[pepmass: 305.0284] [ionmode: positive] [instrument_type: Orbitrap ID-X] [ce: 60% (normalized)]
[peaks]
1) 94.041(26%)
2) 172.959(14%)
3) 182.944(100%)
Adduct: [M+H-H2O]+
Formula: C14H15BrN2O2
Precursor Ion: C14H14BrN2O+
Fragments: 182.944 C7H4BrO+, 94.041 C6H6O+
Groups: amide; alcohol; benzene ring; aryl bromide
Smiles: Cn1cccc1C(O)CNC(=O)c1ccccc1Br
